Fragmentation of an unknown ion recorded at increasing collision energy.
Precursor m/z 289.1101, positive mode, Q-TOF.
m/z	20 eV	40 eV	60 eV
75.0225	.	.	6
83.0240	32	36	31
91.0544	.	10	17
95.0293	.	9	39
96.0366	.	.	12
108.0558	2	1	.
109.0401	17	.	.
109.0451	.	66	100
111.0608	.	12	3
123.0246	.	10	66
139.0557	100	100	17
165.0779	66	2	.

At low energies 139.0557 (C8H8FO+) dominates the spectrum; 109.0451 (C7H6F+) does so at high energies.
Adduct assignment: [M+H]+. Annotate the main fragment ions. 139.0557 C8H8FO+, 123.0246 C7H4FO+, 111.0608 C7H8F+, 109.0451 C7H6F+, 96.0366 C6H5F+, 95.0293 C6H4F+, 91.0544 C7H7+, 83.0240 C3H3N2O+. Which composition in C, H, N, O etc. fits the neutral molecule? C14H13FN4O2. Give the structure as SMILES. n1(C)nccc1-c1nc(C(OC)c2ccc(F)cc2)no1. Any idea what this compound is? 3-[(4-fluorophenyl)(methoxy)methyl]-5-(1-methyl-1H-pyrazol-5-yl)-1,2,4-oxadiazole.
